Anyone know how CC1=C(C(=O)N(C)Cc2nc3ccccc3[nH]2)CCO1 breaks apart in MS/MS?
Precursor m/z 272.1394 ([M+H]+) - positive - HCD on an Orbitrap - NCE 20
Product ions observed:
STRONG (> 30 %): 111.0439 [C6H7O2+]
MEDIUM (5–30 %): 162.1026 [C9H12N3+], 272.1397 [C15H18N3O2+], 226.1339 [C14H16N3+], 178.0864
WEAK (≤ 5 %): 95.0603
